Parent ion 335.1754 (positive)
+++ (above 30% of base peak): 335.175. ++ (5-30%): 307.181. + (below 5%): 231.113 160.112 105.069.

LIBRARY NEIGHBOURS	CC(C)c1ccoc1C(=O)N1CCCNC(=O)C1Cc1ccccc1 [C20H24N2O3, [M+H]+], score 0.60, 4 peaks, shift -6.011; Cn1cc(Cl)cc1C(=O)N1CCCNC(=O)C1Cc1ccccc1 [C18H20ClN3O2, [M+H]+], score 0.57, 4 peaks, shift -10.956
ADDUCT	[M+H]+
FORMULA	C21H22N2O2
SMILES	Cc1ccc(N2C(=O)CC(N3CCc4ccccc4C3)C2=O)cc1C
INSTRUMENT	Orbitrap ID-X
COLLISION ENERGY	NCE 20%
